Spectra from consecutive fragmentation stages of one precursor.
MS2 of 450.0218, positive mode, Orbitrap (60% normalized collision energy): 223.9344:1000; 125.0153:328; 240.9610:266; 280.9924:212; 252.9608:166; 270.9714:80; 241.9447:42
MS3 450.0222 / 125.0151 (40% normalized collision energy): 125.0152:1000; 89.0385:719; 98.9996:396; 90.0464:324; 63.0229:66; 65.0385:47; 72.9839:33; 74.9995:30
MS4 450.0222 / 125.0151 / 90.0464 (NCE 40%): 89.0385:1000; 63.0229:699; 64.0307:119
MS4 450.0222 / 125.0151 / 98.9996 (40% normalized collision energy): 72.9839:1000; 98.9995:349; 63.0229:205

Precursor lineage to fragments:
C19H18BrClN3O3+, minus C12H12BrN3O3 gives C7H6Cl+, minus Cl gives C7H6+
C19H18BrClN3O3+, minus C12H12BrN3O3 gives C7H6Cl+, minus C2H2 gives C5H4Cl+
Question: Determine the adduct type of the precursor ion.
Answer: [M+H]+
Question: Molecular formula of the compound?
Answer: C19H17BrClN3O3
Question: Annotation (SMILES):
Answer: c1cc2[nH]c(=O)n(CCCC(=O)NCc3cccc(Cl)c3)c(=O)c2cc1Br
